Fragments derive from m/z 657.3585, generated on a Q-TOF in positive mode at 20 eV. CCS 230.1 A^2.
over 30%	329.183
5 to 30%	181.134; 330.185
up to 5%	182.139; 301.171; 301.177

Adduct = [2M+H]+
Formula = C15H20N8O
Smiles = COCCn1ccnc1C1N(c2nccn3nnnc23)CC1(C)C
Name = 2-(3,3-dimethyl-1-{[1,2,3,4]tetrazolo[1,5-a]pyrazin-8-yl}azetidin-2-yl)-1-(2-methoxyethyl)-1H-imidazole
